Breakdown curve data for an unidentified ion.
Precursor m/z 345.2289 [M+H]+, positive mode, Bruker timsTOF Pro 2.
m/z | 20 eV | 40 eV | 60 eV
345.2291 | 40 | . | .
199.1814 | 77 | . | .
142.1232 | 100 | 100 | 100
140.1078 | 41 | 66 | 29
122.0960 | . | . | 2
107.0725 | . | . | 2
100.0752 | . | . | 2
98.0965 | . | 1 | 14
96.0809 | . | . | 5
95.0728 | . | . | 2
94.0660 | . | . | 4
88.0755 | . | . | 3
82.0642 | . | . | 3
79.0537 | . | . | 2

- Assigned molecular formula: C19H28N4O2
- Candidate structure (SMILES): CC(c1nnc(-c2ccccc2)o1)N(C)CC1CCN(CCO)CC1
